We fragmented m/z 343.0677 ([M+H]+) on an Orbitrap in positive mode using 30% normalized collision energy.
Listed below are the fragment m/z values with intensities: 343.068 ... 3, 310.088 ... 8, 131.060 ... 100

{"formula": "C16H14N4OS2", "precursor_ion": "C16H15N4OS2+", "groups": "thioether; benzene ring; thiophene; imidazole; pyrimidine", "smiles": "Cc1cc2c(=O)n(C)c(SCc3nc4ccccc4[nH]3)nc2s1"}
